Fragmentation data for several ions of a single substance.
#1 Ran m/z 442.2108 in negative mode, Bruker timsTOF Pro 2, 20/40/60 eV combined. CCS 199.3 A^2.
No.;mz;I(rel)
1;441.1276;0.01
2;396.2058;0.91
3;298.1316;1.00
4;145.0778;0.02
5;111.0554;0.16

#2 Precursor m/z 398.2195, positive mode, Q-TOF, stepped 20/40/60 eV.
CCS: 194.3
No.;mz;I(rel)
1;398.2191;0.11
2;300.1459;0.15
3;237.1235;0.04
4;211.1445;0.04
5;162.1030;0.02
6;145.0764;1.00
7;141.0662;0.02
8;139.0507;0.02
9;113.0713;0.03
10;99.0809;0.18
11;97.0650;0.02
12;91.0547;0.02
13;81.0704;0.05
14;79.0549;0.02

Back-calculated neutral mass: 397.2126 from 442.2108 as [M+HCOO]-; 397.2122 from 398.2195 as [M+H]+.
{"formula": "C21H27N5O3", "fragments": "from the [M+HCOO]- precursor, 396.2058 C21H26N5O3-; 298.1316 C15H16N5O2-; 111.0554 C5H7N2O-", "smiles": "Cc1nn(C)c(OCC2CCCCO2)c1C(=O)NCc1ccc2cnn(C)c2c1"}
